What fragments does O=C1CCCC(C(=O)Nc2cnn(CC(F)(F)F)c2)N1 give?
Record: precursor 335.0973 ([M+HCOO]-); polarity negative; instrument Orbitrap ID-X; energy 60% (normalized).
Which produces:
41.998:13[CNO-] 44.998:5 67.030:7[C3H3N2-] 68.995:5[CF3-] 96.045:16[C5H6NO-] 97.020:9 108.020:100[C4H2N3O-] 125.015:7 151.051:3 179.069:5 192.077:3[C9H10N3O2-] 289.091:4[C11H12F3N4O2-]
